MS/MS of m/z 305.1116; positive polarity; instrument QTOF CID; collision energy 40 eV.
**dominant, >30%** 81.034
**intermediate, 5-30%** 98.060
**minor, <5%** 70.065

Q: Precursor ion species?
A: [M+H]+
Q: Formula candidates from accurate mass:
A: C8H21FN4O3S2 (+1.4 ppm), C8H21N2O8P (+2.5 ppm), C13H15F3N2O3 (+2.8 ppm), C10H16N4O7 (+8.0 ppm), C11H15ClF2N6 (+9.4 ppm); 47 CHNOPSFCl formulas within 10 ppm
Q: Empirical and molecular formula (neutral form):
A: C13H15F3N2O3
Q: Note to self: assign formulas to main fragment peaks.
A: 98.060 C5H8NO+; 81.034 C5H5O+
Q: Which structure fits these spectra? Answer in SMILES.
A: CN1C(=O)CCC1C(=O)N(Cc1ccco1)CC(F)(F)F
